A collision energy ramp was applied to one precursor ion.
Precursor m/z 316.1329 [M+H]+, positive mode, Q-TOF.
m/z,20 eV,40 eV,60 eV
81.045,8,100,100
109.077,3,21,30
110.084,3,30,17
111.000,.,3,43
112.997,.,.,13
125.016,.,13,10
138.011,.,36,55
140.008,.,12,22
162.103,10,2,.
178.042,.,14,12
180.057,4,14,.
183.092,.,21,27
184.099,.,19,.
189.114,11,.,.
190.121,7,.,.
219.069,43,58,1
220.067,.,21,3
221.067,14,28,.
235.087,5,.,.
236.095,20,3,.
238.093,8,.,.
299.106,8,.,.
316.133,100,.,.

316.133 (C16H19ClN5+) is most intense at low collision energy but is overtaken by 81.045 (C4H5N2+) at high collision energy.
formula: C16H18ClN5
smiles: C(C)(C)c1c(NCc2cn[nH]c2)cnn1-c1ccccc1Cl
